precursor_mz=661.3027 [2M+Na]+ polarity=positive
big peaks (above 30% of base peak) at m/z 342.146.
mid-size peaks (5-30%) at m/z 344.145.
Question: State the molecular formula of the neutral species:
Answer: C13H25N3O4S
Question: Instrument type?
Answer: Bruker timsTOF Pro 2
Question: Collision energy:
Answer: 40 eV
Question: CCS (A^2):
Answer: 239.6
